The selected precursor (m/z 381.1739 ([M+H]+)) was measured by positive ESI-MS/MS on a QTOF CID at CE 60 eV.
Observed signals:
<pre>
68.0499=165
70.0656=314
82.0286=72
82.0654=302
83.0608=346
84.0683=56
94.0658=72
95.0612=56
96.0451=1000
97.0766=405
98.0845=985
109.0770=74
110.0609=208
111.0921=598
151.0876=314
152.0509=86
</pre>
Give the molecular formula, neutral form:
C18H22F2N4O3
What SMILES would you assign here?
Cc1cc(CN2CCN(CC(=O)Nc3ccccc3OC(F)F)CC2)on1
